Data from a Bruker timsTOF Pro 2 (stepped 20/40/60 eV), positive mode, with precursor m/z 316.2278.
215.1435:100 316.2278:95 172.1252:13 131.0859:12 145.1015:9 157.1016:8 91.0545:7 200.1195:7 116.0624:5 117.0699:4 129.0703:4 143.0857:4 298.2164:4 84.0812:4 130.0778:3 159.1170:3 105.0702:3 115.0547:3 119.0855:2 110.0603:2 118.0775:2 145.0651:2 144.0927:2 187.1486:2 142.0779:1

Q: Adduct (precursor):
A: [M+H]+
Q: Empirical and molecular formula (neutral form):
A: C20H29NO2
Q: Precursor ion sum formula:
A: C20H30NO2+
Q: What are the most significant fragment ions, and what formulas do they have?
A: 215.1435 C15H19O+; 172.1252 C13H16+; 157.1016 C12H13+; 145.1015 C11H13+; 131.0859 C10H11+
Q: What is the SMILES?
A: CC1(C)CCC(C)(C)c2cc(C(=O)N3CCCC(O)C3)ccc21
